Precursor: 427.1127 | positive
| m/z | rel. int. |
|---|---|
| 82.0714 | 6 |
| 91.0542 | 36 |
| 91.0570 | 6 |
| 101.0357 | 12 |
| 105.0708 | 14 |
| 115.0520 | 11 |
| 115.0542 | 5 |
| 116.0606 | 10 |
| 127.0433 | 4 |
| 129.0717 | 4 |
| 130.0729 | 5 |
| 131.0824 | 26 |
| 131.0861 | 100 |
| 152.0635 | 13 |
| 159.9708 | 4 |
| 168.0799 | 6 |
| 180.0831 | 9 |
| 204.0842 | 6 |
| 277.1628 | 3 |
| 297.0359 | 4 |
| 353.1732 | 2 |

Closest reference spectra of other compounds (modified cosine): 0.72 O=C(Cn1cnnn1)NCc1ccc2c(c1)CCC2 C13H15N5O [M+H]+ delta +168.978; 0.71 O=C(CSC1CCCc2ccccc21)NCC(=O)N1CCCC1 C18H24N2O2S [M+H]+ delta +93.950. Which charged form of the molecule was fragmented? [M+Na]+. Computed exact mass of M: 404.1228. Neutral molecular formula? C20H24N2O3S2. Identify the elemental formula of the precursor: C20H24N2NaO3S2+. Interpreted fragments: 297.0359 C12H13N2O3S2+; 131.0861 C10H11+; 115.0542 C9H7+; 105.0708 C8H9+; 91.0542 C7H7+. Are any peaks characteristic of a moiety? 91.0542 = benzyl/tropylium. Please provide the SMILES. O=C(NC1CCCc2ccccc21)c1sccc1S(=O)(=O)N1CCCCC1. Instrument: Bruker timsTOF Pro 2. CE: 60 eV. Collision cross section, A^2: 195.5.
